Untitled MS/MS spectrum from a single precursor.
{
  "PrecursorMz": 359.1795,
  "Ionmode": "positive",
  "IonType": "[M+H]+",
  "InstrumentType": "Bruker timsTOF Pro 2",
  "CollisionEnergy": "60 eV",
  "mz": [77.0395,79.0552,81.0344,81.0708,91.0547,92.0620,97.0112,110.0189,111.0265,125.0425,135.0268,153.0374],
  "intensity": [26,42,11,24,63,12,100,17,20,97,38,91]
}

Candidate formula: C20H26N2O2S. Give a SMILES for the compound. CCc1c(C(=O)N2CC3(C2)CN(C(=O)C2CC24CCC4)C3)csc1C.
